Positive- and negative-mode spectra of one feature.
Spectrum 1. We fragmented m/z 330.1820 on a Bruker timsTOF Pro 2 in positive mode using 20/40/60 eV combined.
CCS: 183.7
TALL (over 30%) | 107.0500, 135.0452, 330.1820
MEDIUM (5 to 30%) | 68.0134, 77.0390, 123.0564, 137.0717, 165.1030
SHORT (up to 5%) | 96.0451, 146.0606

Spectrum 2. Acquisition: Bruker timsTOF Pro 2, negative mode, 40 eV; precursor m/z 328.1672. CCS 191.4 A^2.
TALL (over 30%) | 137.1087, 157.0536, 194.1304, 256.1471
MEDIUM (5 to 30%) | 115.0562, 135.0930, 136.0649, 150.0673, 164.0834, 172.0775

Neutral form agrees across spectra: 329.1747 from 330.1820 as [M+H]+; 329.1745 from 328.1672 as [M-H]-.
FORMULA: C18H23N3O3
FRAGMENTS: from the [M-H]- precursor, 256.1471 C15H18N3O-, 194.1304 C10H16N3O-, 157.0536 C10H7NO-, 150.0673 C7H8N3O-, 137.1087 C8H13N2-
NAME: 4-({1-[1-ethyl-3-(propan-2-yl)-1H-pyrazol-4-yl]-N-methylformamido}methyl)benzoic acid
SMILES: CCn1cc(C(=O)N(C)Cc2ccc(C(=O)O)cc2)c(C(C)C)n1
